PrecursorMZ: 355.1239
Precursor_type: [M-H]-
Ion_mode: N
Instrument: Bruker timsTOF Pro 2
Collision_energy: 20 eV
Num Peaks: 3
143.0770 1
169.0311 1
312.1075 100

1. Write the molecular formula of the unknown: C18H20N4O2S
2. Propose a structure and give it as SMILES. Cc1ccc(CS(=O)(=O)Cc2nnnn2-c2c(C)cccc2C)cc1
3. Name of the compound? 1-(2,6-dimethylphenyl)-5-{[(4-methylphenyl)methanesulfonyl]methyl}-1H-1,2,3,4-tetrazole
